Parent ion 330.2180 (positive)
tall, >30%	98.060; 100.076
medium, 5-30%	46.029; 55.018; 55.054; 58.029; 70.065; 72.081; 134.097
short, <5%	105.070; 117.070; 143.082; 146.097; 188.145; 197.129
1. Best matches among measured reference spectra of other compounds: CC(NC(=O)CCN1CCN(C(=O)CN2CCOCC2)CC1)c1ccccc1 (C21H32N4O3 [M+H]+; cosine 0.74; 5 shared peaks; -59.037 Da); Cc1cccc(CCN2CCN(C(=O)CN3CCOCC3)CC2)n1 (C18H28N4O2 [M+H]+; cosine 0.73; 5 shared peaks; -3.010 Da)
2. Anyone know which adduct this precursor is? [M+H]+
3. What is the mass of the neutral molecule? 329.2103
4. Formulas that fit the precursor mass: C19H27N3O2 (+1.2 ppm), C16H28FN3O3 (-2.3 ppm), C14H28ClN7 (+3.8 ppm), C9H28FN9OS (-4.4 ppm); 12 CHNOPSFCl formulas within 5 ppm
5. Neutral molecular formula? C19H27N3O2
6. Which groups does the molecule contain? amide, lactam, tertiary amine, benzene ring
7. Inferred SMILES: CCC(CNC(=O)C1CCCC(=O)N1)N1CCc2ccccc2C1
8. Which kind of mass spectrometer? Orbitrap ID-X
9. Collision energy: NCE 60
